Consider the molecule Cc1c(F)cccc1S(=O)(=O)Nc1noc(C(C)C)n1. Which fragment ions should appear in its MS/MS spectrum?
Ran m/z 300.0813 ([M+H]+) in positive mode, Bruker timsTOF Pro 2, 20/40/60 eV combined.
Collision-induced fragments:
300.0814 78 C12H15FN3O3S+
230.0392 11 C8H9FN3O2S+
188.0185 5 C7H7FNO2S+
173.0075 4 C7H6FO2S+
166.0781 28
157.0116 3 C7H6FOS+
151.0602 16
127.0756 2
124.0566 7
109.0455 100 C7H6F+
89.0385 3 C7H5+
83.0294 32
Collision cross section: 163.6
